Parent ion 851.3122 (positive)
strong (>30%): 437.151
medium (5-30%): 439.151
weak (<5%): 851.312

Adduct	[2M+Na]+
Formula	C22H26N2O4S
Instrument	Bruker timsTOF Pro 2
Collision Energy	stepped 20/40/60 eV
Ccs	285.1
